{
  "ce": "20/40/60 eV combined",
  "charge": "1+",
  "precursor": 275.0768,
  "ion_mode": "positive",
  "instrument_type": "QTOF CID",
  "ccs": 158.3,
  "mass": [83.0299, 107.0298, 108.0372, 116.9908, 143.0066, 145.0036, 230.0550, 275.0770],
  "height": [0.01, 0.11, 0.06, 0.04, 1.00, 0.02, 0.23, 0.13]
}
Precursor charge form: [M+H]+
Monoisotopic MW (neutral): 274.0684
Can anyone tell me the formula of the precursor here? C12H14ClF2N2O+
Give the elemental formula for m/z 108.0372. C7H5F+
Losses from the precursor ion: CH3NO (formamide (or NH3 + CO)) to 230.0550
Empirical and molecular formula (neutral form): C12H13ClF2N2O
Which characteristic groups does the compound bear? amide, tertiary amine, benzene ring, pyrrolidine, aryl fluoride, aryl chloride
Predicted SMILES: NC(=O)C1CC(F)CN1Cc1ccc(Cl)c(F)c1
Any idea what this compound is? (2S,4R)-1-[(4-chloro-3-fluorophenyl)methyl]-4-fluoropyrrolidine-2-carboxamide
